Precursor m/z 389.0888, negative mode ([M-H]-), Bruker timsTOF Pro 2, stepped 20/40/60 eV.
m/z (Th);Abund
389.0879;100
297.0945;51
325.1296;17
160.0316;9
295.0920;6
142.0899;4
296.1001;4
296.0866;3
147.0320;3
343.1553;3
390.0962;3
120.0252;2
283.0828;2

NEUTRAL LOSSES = O2S (sulfur dioxide) to 325.1296
FORMULA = C18H16F2N4O2S
GROUPS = aniline nitrogen; sulfonamide; benzene ring; pyrimidine; aryl fluoride
NAME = 2-(2-fluoro-4-{[(6-fluoroquinazolin-4-yl)amino]methyl}phenyl)-1lambda6,2-thiazolidine-1,1-dione
SMILES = O=S1(=O)CCCN1c1ccc(CNc2ncnc3ccc(F)cc23)cc1F
